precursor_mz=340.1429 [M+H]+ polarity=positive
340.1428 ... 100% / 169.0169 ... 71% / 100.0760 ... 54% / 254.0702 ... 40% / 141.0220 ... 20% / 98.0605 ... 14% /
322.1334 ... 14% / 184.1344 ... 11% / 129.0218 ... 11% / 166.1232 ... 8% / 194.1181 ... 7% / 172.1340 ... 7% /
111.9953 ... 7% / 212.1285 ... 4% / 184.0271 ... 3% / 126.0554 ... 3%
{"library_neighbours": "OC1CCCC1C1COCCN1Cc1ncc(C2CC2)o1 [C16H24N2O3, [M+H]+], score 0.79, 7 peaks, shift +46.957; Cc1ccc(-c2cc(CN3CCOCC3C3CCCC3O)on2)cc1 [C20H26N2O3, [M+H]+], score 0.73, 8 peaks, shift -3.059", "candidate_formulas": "C16H22ClN3O3 (+1.9 ppm), C22H17N3O (-4.5 ppm), C14H19ClFN7 (-5.4 ppm), C15H19F2N5S (+8.0 ppm), C10H20F2N7O2P (-8.2 ppm); 52 CHNOPSFCl formulas within 10 ppm", "formula": "C16H22ClN3O3", "fragments": "254.0702 C11H13ClN3O2+; 169.0169 C7H6ClN2O+; 100.0760 C5H10NO+", "smiles": "C(C(=O)Nc1ccc(Cl)cn1)N1CCOCC1C1CCCC1O", "instrument": "Bruker timsTOF Pro 2", "collision_energy": "stepped 20/40/60 eV", "ccs": "180.9"}
